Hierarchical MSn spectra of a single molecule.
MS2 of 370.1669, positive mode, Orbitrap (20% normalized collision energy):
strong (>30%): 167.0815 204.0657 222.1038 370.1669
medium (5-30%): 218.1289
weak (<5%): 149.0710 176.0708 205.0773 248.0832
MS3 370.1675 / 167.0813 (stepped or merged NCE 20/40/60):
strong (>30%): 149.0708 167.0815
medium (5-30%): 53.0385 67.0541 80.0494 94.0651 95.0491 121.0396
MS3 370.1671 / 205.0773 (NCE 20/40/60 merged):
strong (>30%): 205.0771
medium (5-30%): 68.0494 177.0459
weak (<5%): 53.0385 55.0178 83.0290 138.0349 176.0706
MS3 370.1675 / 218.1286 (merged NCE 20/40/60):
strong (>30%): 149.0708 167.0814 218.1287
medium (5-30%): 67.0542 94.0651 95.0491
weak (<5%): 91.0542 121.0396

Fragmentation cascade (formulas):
C19H21FN5O2+, minus C8H11N3O gives C11H10FN2O+
C19H21FN5O2+, minus C7H5FN2O gives C12H16N3O+
Adduct: [M+H]+
Formula: C19H20FN5O2
Smiles: O=C(c1n[nH]c2c1CCCC2)N1CCC(Nc2nc3c(F)cccc3o2)C1
